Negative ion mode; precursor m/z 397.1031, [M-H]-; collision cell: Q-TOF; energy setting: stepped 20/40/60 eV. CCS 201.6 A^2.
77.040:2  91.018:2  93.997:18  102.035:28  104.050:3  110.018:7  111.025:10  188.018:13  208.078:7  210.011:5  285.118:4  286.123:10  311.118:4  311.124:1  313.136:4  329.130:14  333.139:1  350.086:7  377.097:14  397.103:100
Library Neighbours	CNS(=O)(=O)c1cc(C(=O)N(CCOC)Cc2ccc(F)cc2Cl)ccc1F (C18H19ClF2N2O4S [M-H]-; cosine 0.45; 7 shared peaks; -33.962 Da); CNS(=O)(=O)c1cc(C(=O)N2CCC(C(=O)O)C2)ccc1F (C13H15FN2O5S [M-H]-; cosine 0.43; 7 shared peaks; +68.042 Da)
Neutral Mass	398.1100
Formula	C21H19FN2O3S
Fragments	377.097 C21H17N2O3S-, 350.086 C20H16NO3S-, 286.123 C20H16NO-, 210.011 C8H6N2O3S-, 188.018 C7H7FNO2S-, 102.035 C7H4N-, 93.997 CH4NO2S-
Neutral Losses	FH (hydrogen fluoride) to 377.097
Smiles	CNS(=O)(=O)c1cc(C(=O)NC(c2ccccc2)c2ccccc2)ccc1F
Name	N-(diphenylmethyl)-4-fluoro-3-(methylsulfamoyl)benzamide
